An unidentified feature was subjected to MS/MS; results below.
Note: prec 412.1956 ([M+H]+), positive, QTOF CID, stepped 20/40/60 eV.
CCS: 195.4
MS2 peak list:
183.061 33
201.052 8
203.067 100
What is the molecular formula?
C22H23F2N5O
What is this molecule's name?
1-{4-[bis(4-fluorophenyl)methyl]piperazin-1-yl}-3-(1H-1,2,4-triazol-1-yl)propan-1-one
Structure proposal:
O=C(CCn1cncn1)N1CCN(C(c2ccc(F)cc2)c2ccc(F)cc2)CC1
